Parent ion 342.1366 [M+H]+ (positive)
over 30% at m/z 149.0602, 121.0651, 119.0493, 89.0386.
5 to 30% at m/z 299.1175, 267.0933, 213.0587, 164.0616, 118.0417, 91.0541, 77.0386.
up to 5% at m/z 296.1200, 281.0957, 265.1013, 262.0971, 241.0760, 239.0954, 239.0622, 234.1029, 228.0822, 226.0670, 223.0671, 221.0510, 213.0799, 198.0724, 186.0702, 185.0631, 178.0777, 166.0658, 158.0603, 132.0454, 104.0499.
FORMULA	C17H16FN5O2
DIAGNOSTIC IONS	91.0541 = benzyl/tropylium; 77.0386 = phenyl
SMILES	COCc1cccc(C(=O)Nc2cc(-n3nnnc3C)ccc2F)c1
NAME	N-[2-fluoro-5-(5-methyl-1H-1,2,3,4-tetrazol-1-yl)phenyl]-3-(methoxymethyl)benzamide
INSTRUMENT	Bruker timsTOF Pro 2
COLLISION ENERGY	40 eV
CCS	190.2
